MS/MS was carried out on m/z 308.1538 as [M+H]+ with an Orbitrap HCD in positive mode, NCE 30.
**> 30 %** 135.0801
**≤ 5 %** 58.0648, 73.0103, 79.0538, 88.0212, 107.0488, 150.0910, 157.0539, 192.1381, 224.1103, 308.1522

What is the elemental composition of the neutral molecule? C14H21N5OS. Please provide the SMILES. CCOc1cccc(CNCCCSc2nnnn2C)c1.
